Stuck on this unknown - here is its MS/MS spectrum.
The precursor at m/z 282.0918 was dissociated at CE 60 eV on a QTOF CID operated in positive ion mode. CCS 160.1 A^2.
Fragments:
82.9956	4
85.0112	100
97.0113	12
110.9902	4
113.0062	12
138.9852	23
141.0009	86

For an [M+H]+ ion, the uncharged species has mass 282.0918 - 1.0073 = 281.0845 Da.
Even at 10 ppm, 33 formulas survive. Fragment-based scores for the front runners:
C12H15N3O3S +4.0 ppm, 100%
C7H16ClN7OS +7.0 ppm, 100%
C9H13F2N3O5 +7.8 ppm, 100%
C7H13F2N7OS -8.9 ppm, 100%
Coverage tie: C12H15N3O3S and C9H13F2N3O5. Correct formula C12H15N3O3S, mass error +4.0 ppm, RDBE 7.
Annotated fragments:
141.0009 C6H5O2S+, loss of C6H11N3O
138.9852 C6H3O2S+, loss of C6H13N3O
113.0062 C5H5OS+, loss of C7H11N3O2
110.9902 C5H3OS+, loss of C7H13N3O2
97.0113 C5H5S+, loss of C7H11N3O3
85.0112 C4H5S+, loss of C8H11N3O3
82.9956 C4H3S+, loss of C8H13N3O3
These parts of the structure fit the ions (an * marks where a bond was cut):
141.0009 *Cc1ccsc1C(=O)O
138.9852 *Cc1ccsc1C(=O)O
113.0062 *C(=O)c1sccc1*
110.9902 *C(=O)c1sccc1*
Pretty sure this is Cc1noc(C(C)N(C)Cc2ccsc2C(=O)O)n1 - formula checks out as C12H15N3O3S.
